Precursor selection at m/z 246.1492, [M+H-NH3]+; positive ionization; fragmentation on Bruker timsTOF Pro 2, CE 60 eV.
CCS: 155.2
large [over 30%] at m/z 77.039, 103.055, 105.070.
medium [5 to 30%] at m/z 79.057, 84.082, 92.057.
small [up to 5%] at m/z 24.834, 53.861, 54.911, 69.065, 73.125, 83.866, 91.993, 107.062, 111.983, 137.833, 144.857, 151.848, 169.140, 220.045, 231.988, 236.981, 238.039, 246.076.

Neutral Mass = 262.1681
Candidate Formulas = C8H22N8S (-1.3 ppm), C15H22N2O2 (+1.3 ppm), C8H19FN8O (+7.2 ppm); 7 CHNOPSFCl formulas within 10 ppm
Formula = C15H22N2O2
Precursor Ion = C15H20NO2+
Fragments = 105.070 C8H9+, 103.055 C8H7+, 77.039 C6H5+
Rdbe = 6
Name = 3-amino-1-(2-methyl-1,4-oxazepan-4-yl)-3-phenylpropan-1-one
Smiles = CC1CN(C(=O)CC(N)c2ccccc2)CCCO1
